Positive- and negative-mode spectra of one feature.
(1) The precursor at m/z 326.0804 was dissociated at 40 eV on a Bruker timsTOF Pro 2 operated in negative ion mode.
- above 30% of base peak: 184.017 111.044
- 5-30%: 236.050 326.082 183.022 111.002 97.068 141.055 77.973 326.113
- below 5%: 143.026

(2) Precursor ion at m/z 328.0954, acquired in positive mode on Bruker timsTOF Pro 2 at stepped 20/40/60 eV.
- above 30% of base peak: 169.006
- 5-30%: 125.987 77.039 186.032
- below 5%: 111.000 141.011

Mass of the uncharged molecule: 327.0877 from 326.0804 as [M-H]-; 327.0881 from 328.0954 as [M+H]+.
- State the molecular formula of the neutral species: C15H18ClNO5
- What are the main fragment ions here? from the [M-H]- precursor, 236.050 C12H11ClNO2-, 184.017 C8H7ClNO2-, 111.044 C6H7O2-, 111.002 C6H4Cl-, 97.068 C6H9O-
- Structure, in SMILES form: COc1ccc(C(=O)NC2(CC(=O)O)CCOCC2)c(Cl)c1
